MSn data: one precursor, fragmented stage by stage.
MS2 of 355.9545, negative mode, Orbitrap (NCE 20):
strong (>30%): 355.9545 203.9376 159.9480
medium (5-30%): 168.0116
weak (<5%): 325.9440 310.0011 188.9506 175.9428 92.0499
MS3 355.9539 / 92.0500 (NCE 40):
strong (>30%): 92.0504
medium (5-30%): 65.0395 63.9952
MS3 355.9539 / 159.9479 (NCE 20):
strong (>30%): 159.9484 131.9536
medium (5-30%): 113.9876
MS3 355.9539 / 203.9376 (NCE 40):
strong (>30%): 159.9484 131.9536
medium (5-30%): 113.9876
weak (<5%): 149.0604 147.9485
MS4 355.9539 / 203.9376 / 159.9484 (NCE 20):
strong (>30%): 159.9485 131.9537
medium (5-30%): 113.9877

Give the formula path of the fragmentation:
C14H8Cl2NO4S-, minus C8H2Cl2O4S gives C6H6N-
ADDUCT	[M-H]-
FORMULA	C14H9Cl2NO4S
NAME	Dotinurad
SMILES	O=C(c1cc(Cl)c(O)c(Cl)c1)N1CS(=O)(=O)c2ccccc21
